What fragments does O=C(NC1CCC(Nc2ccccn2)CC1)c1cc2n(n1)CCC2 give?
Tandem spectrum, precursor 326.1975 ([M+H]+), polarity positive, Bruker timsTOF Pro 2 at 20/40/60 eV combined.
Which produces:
326.1928/16 232.1453/30[C13H18N3O+] 175.1233/15[C11H15N2+] 135.0556/100[C7H7N2O+] 134.0720/7[C7H8N3+] 95.0618/13[C5H7N2+] 81.0707/8[C6H9+]
Ion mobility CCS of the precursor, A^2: 181.5
